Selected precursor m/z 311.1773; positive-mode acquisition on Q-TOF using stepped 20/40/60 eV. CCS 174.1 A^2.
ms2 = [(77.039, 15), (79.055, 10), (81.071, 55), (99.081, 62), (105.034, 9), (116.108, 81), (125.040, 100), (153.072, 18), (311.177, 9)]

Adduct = [M+H]+
Candidate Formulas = C17H27O3P (+0.8 ppm), C11H27ClN6S (-2.0 ppm), C16H23FN2O3 (+2.4 ppm), C14H25F3N2S (+3.1 ppm), C11H26N4O4S (+8.2 ppm); 25 CHNOPSFCl formulas within 10 ppm
Formula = C16H23FN2O3
Precursor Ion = C16H24FN2O3+
Smiles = c1(OCC)ccc(CNC(=O)NC2CCCOCC2)cc1F
